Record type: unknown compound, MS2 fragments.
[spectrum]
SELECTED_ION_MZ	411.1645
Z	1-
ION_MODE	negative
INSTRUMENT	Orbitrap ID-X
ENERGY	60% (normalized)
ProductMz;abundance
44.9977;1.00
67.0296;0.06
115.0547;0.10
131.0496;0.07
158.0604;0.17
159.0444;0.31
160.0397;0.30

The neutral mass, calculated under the [M+HCOO]- assumption, is 411.1645 - 44.9982 = 366.1663 Da.
Taking C18H21F3N4O from the 32 candidates at 5 ppm (-1.2 ppm error, RDBE 9).
Product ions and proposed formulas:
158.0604 C10H8NO-, loss of C9H14F3N3O2
131.0496 C9H7O-, loss of C10H15F3N4O2
67.0296 C3H3N2-, loss of C16H19F3N2O3
The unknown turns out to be N-{[2-(1H-pyrazol-1-yl)phenyl]methyl}-1-(2,2,2-trifluoroethyl)piperidine-3-carboxamide; its formula is C18H21F3N4O and its SMILES is O=C(NCc1ccccc1-n1cccn1)C1CCCN(CC(F)(F)F)C1.
